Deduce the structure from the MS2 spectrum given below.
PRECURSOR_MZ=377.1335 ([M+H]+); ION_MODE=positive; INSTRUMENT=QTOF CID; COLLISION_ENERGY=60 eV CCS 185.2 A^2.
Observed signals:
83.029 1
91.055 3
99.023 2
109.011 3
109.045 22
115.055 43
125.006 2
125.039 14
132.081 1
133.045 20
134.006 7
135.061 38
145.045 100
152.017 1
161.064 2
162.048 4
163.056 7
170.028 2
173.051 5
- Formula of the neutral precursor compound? C19H21FN2O3S
- Structure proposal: N(Cc1ccccc1S(=O)(=O)N(C)C)C(=O)C1CC1c1ccccc1F
